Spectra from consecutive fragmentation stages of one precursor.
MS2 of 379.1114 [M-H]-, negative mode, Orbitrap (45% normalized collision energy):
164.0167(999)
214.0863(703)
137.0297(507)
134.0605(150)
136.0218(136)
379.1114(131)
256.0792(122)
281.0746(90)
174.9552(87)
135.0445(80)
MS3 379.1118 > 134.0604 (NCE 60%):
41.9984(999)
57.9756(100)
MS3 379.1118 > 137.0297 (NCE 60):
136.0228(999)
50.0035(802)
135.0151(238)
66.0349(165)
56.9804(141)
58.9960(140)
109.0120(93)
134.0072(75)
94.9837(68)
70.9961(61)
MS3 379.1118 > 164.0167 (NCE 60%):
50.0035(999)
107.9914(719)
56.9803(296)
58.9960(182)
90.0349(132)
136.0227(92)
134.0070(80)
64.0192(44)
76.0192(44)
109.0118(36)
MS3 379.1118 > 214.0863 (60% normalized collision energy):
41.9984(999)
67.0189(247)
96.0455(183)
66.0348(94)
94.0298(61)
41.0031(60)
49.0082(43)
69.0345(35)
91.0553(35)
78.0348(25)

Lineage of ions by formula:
C21H19N2O3S- -(C13H11NO2S)-> C8H8NO-
C21H19N2O3S- -(C14H12NO3)-> C7H7NS-
C21H19N2O3S- -(C13H13NO2)-> C8H6NOS-
formula	C21H20N2O3S
smiles	Cc1ccccc1C(=O)Nc1sc2c(c1C(=O)NCc1ccco1)CCC2
